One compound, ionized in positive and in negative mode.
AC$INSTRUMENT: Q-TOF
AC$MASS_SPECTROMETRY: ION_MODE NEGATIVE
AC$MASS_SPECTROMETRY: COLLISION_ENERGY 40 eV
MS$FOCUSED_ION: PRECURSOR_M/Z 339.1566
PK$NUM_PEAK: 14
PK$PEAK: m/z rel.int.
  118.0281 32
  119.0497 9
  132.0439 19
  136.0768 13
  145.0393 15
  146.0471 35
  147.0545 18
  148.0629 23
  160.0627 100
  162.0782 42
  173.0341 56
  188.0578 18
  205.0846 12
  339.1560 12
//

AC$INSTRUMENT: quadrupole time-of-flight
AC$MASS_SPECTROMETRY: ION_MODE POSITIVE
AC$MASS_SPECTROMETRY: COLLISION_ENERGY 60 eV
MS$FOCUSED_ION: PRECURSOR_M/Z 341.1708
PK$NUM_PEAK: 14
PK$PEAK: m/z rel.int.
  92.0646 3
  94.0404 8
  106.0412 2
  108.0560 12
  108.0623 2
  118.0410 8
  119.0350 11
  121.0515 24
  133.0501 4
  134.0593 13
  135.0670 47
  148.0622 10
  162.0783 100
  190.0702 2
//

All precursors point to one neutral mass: 340.1639 from 339.1566 as [M-H]-; 340.1635 from 341.1708 as [M+H]+.
Q: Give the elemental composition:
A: C17H20N6O2
Q: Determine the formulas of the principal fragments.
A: from the [M-H]- precursor, 162.0782 C7H8N5-, 160.0627 C7H6N5-, 148.0629 C6H6N5-, 146.0471 C6H4N5-, 132.0439 C8H6NO-
Q: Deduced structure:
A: c1cccc(CCNC(=O)CN(C)c2ncnc3nc[nH]c23)c1OC
